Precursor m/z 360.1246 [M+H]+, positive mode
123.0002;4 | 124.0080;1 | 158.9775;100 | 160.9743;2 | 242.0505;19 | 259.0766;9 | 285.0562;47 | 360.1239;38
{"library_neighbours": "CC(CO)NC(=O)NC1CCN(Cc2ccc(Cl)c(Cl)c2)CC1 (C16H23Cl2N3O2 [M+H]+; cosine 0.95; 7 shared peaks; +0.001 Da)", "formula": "C16H23Cl2N3O2", "fragments": "285.0562 C13H15Cl2N2O+, 242.0505 C12H14Cl2N+, 158.9775 C7H5Cl2+", "name": "1-{1-[(3,4-dichlorophenyl)methyl]piperidin-4-yl}-3-(3-hydroxypropyl)urea", "smiles": "O=C(NCCCO)NC1CCN(Cc2ccc(Cl)c(Cl)c2)CC1", "instrument": "Bruker timsTOF Pro 2", "collision_energy": "20/40/60 eV combined", "ccs": "185.3"}
